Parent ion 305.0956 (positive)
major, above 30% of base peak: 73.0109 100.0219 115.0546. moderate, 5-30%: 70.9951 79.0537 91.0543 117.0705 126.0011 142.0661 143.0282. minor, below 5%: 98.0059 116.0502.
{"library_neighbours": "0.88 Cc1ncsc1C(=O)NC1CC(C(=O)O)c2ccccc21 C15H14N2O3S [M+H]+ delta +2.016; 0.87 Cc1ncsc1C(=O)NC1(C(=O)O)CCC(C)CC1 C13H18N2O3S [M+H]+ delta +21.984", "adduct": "[M+H]+", "formula": "C15H16N2O3S", "fragments": "143.0282 C5H7N2OS+; 115.0546 C9H7+; 100.0219 C4H6NS+", "smiles": "CCC(NC(=O)c1scnc1C)(C(=O)O)c1ccccc1", "name": "2-[(4-methyl-1,3-thiazol-5-yl)formamido]-2-phenylbutanoic acid", "instrument": "Bruker timsTOF Pro 2", "collision_energy": "60 eV", "ccs": "172.0"}
